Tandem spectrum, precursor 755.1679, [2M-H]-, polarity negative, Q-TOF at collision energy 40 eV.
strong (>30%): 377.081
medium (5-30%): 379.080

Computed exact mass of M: 378.0884. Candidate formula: C20H15ClN4O2.
